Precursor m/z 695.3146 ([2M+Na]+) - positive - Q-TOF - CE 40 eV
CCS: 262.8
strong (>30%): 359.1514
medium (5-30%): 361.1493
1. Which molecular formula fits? C16H24N4O2S
2. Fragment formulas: 359.1514 C16H24N4NaO2S+
